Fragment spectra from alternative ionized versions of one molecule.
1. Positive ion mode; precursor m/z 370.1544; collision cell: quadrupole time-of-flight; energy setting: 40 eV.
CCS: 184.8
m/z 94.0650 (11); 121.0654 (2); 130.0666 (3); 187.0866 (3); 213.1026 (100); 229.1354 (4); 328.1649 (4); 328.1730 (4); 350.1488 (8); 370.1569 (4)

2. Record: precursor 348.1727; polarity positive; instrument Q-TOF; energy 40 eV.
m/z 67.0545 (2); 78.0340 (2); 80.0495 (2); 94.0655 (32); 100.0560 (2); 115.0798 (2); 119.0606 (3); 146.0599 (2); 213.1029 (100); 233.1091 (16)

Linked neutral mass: 347.1652 from 370.1544 as [M+Na]+, 347.1654 from 348.1727 as [M+H]+
{"formula": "C18H22FN3O3", "fragments": "from the [M+H]+ precursor, 233.1091 C13H14FN2O+, 213.1029 C10H14FN2O2+, 94.0655 C6H8N+", "smiles": "N#Cc1ccccc1OCCN1CC(F)CC1C(=O)N1CCOCC1"}
